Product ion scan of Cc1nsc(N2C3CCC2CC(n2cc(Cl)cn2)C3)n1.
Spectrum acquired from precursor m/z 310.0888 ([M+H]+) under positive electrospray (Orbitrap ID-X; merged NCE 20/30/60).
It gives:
Peak|peak_mz|rel_int|Ion
1|67.0538|0.36|C5H7+
2|74.0055|0.02|
3|75.0008|0.06|
4|91.0538|0.17|C7H7+
5|93.0696|0.29|C7H9+
6|95.0487|0.07|
7|105.0443|0.03|C6H5N2+
8|116.0275|0.25|C3H6N3S+
9|128.0274|0.05|C4H6N3S+
10|154.0430|0.03|C6H8N3S+
11|208.0903|1.00|C10H14N3S+
12|310.0890|0.81|C13H17ClN5S+
